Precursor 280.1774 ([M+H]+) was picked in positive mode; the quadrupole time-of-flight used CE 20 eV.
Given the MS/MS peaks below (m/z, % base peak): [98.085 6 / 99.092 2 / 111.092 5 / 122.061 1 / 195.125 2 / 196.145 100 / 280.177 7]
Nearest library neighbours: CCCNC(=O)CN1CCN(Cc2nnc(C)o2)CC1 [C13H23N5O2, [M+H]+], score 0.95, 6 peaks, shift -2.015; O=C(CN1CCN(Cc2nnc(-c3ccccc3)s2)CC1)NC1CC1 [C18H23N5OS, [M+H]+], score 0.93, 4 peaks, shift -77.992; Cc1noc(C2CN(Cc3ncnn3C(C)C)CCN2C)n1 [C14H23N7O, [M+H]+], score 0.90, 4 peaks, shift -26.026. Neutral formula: C13H21N5O2. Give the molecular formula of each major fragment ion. 196.145 C10H18N3O+, 111.092 C6H11N2+, 98.085 C5H10N2+. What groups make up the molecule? amide, tertiary amine, piperazine. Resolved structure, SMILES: C=CCNC(=O)CN1CCN(Cc2nnc(C)o2)CC1.
